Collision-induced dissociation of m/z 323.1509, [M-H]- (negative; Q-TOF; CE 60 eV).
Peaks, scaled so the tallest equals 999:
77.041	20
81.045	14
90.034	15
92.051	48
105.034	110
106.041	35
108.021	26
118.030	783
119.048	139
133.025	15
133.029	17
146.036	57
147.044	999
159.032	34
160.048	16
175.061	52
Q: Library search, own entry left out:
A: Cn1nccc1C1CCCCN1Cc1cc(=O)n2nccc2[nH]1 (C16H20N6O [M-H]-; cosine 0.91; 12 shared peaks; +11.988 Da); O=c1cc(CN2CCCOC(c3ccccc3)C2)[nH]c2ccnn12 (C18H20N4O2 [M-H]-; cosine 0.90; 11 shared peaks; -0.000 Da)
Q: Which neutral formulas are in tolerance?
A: C18H20N4O2 (-1.4 ppm), C15H26F2O3S (+3.4 ppm), C11H20N10S (-3.5 ppm), C15H21FN4O3 (-4.9 ppm); 31 CHNOPSFCl formulas within 10 ppm
Q: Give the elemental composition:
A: C18H20N4O2
Q: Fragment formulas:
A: 175.061 C8H7N4O-; 146.036 C7H4N3O-; 119.048 C8H7O-; 105.034 C7H5O-; 92.051 C6H6N-
Q: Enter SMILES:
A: CC1COC(c2ccccc2)CN1Cc1cc(=O)n2nccc2[nH]1
